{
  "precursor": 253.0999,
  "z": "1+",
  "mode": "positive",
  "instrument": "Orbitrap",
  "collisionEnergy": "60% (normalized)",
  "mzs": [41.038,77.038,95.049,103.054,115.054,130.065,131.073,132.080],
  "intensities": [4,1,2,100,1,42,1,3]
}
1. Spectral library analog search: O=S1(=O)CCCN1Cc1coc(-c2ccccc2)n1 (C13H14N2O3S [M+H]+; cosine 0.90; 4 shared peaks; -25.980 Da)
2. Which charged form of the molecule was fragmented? [M+H]+
3. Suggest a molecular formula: C12H16N2O2S
4. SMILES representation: NC1c2ccccc2CC1NS(=O)(=O)C1CC1
